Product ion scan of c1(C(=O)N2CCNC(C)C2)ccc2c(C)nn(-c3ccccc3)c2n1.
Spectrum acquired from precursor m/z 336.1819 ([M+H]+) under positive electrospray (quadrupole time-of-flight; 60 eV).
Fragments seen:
abundant, > 30 % | 77.039, 167.061, 181.076, 193.064, 208.087
less abundant, 5–30 % | 105.045, 140.050, 218.071, 235.097
low abundance, ≤ 5 % | 79.029, 166.053, 207.080
CCS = 176.3
